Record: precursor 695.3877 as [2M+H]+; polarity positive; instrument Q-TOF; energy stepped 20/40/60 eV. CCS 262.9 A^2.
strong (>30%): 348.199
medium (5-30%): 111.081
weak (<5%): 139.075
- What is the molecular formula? C20H26FNO3
- Top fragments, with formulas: 111.081 C7H11O+
- Structure, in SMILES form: CC1(C(=O)NCC2(c3cccc(F)c3)CCOCC2)CC2CCC1O2
